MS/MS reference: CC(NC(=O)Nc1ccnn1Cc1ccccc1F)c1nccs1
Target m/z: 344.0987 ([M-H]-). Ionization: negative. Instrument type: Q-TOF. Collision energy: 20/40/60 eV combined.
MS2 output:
mass       norm. int. ion
170.072    1.00       C10H8N3-
142.066    0.13       C10H8N-
140.050    0.13       C10H6N-
168.057    0.08       C10H6N3-
344.100    0.06       C16H15FN5OS-
116.050    0.05
190.079    0.03       C10H9FN3-
141.048    0.02
153.012    0.02       C6H5N2OS-
